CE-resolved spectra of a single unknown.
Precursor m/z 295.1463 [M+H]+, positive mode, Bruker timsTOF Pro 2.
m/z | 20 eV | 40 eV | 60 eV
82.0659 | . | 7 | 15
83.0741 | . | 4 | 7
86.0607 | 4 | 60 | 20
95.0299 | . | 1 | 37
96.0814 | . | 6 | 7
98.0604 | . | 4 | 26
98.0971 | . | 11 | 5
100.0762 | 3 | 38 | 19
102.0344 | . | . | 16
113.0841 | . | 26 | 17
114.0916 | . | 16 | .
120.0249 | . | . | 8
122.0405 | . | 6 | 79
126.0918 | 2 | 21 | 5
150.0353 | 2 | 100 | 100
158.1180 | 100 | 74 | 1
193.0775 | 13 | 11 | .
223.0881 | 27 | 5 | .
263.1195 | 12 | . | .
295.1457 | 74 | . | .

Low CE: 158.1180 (C8H16NO2+) most intense. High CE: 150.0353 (C8H5FNO+) most intense.
Assigned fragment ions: 263.1195 C14H16FN2O2+; 223.0881 C11H12FN2O2+; 193.0775 C10H10FN2O+; 158.1180 C8H16NO2+; 150.0353 C8H5FNO+; 126.0918 C7H12NO+; 122.0405 C7H5FN+; 114.0916 C6H12NO+. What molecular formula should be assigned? C15H19FN2O3. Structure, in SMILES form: COCC1(C)CN(Cc2nc3cc(F)ccc3o2)CCO1. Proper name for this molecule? 5-fluoro-2-{[2-(methoxymethyl)-2-methylmorpholin-4-yl]methyl}-1,3-benzoxazole.
